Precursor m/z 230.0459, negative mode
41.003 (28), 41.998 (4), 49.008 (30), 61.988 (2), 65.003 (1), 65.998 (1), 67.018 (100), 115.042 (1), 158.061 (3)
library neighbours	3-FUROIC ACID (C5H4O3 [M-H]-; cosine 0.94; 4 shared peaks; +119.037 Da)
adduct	[M-H]-
formula	C12H9NO4
fragments	67.018 C4H3O-, 49.008 C4H-, 41.998 CNO-
diagnostic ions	41.998 = cyanate
smiles	c1ccc(C(=O)Nc2ccccc2C(=O)O)o1
name	2-(furan-2-amido)benzoic acid
instrument	Orbitrap ID-X
collision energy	NCE 60
